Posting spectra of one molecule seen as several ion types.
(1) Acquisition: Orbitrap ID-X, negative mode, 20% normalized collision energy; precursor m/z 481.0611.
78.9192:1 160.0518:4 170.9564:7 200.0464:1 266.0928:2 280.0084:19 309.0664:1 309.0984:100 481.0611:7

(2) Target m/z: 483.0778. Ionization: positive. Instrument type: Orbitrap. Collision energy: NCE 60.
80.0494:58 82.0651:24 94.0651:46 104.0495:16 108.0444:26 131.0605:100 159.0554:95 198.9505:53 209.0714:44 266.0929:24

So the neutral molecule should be 482.0684 from 481.0611 as [M-H]-, 482.0705 from 483.0778 as [M+H]+.
Q: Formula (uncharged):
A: C21H19BrN6O3
Q: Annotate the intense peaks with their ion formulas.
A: from the [M-H]- precursor, 309.0984 C16H13N4O3-; 280.0084 C11H11BrN3O-; 170.9564 C5H4BrN2-; 160.0518 C8H6N3O-
Q: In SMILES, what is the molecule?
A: NC(=O)c1nn(CC(=O)N2C(C(=O)Nc3cccc(Br)n3)CC3CC32)c2ccccc12
Q: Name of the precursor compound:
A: Complement factor D-IN-1
